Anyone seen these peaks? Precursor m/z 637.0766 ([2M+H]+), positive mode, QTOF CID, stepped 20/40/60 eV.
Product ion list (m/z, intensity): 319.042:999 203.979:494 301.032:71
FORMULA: C11H14N2O5S2
SMILES: CNS(=O)(=O)c1csc(C(=O)N2CCC(C(=O)O)C2)c1
